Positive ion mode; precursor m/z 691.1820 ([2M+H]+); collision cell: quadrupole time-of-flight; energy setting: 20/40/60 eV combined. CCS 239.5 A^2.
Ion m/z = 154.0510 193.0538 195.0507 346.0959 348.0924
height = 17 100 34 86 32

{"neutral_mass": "345.0880", "formula": "C17H16ClN3O3", "groups": "ester; benzene ring; pyridine; imidazole; aryl chloride", "smiles": "CC(OC(=O)c1ccn(C)c(=O)c1)c1nc2cc(Cl)ccc2n1C", "name": "1-(5-chloro-1-methyl-1H-1,3-benzodiazol-2-yl)ethyl 1-methyl-2-oxo-1,2-dihydropyridine-4-carboxylate"}
